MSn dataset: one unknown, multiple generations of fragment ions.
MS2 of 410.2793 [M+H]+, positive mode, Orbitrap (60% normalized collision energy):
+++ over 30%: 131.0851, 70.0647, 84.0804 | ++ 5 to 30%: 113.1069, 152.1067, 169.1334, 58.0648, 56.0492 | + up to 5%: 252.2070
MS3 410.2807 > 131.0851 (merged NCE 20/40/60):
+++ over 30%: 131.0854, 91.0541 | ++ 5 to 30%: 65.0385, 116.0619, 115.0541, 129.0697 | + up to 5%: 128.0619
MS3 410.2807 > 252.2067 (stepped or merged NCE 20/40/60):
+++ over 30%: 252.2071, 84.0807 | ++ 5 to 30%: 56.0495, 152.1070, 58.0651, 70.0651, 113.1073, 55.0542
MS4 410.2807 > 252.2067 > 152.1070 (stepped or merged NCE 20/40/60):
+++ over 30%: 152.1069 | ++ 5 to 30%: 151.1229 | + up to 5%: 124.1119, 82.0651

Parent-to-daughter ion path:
C25H36N3O2+ -(C15H25N3O2)-> C10H11+
C25H36N3O2+ -(C11H10O)-> C14H26N3O+ -(C5H12N2)-> C9H14NO+
{"formula": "C25H35N3O2", "smiles": "CN1CCN(CC#CCOC2CCN(C(=O)C3CCCc4ccccc43)CC2)CC1"}
